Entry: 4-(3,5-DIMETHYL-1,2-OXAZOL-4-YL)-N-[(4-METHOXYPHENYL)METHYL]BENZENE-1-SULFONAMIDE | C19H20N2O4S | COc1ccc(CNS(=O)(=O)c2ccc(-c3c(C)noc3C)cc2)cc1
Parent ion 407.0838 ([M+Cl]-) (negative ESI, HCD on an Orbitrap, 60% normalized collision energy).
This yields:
[63.9618,31] [O2S-], [64.9696,100] [HO2S-], [130.0654,21], [171.0685,32], [172.0757,55], [186.0790,44], [195.0124,15], [291.1125,40], [292.1213,14], [314.0478,78], [355.0745,36] [C18H15N2O4S-]
